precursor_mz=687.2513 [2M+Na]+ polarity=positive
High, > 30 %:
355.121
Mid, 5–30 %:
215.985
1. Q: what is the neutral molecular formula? C16H20N4O2S
2. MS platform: Bruker timsTOF Pro 2
3. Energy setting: 40 eV
4. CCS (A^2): 270.9
